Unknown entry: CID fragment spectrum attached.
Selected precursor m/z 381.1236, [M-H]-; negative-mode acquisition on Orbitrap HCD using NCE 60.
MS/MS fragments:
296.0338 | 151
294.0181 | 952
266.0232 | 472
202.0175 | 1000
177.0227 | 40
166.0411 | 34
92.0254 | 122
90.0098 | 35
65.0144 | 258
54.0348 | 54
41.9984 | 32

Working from [M-H]-: M = 381.1236 + 1.0073 = 382.1309 Da.
Filtering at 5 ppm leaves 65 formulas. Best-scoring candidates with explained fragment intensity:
C19H19ClN6O 0.0 ppm, 100%
C18H19N6O2P +0.4 ppm, 100%
C16H22N4O5S -0.6 ppm, 100%
C13H20F2N4O7 +2.3 ppm, 99%
Fragment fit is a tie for C19H19ClN6O and C18H19N6O2P. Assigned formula C19H19ClN6O (0.0 ppm, RDBE 13).
Assigned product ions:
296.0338 C14H7ClN5O-, loss of C5H11N
294.0181 C14H5ClN5O-, loss of C5H13N
266.0232 C13H5ClN5-, loss of C6H13NO
177.0227 C9H6ClN2-, loss of C10H12N4O
92.0254 C4H2N3-, loss of C15H16ClN3O
Each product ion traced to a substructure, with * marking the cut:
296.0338 *Oc1nc(Nc2cc3cccc(Cl)c3cn2)cnc1C#N
294.0181 *Oc1nc(Nc2cc3cccc(Cl)c3cn2)cnc1C#N
177.0227 *Nc1cc2cccc(Cl)c2cn1
What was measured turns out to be CC(CN(C)C)Oc1nc(Nc2cc3cccc(Cl)c3cn2)cnc1C#N, i.e. C19H19ClN6O.
Class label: Isoquinolines and derivatives
